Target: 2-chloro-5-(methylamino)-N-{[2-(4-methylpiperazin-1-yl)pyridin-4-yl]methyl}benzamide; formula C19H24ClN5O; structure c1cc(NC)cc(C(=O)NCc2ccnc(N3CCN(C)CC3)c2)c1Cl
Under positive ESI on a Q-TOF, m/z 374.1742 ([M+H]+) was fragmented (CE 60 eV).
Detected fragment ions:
105.0572 [0.196] C7H7N+; 106.0649 [0.190] C7H8N+; 120.0683 [0.214] C7H8N2+; 121.0763 [0.790] C7H9N2+; 131.0608 [0.202] C8H7N2+; 132.0681 [0.430] C8H8N2+; 133.0758 [0.209] C8H9N2+; 134.0839 [0.842] C8H10N2+; 140.0262 [1.000] C7H7ClN+; 148.0877 [0.946] C8H10N3+; 149.0948 [0.482]; 154.0051 [0.287] C7H5ClNO+; 168.0216 [0.594] C8H7ClNO+; 301.0856 [0.342] C15H14ClN4O+
CCS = 194.2
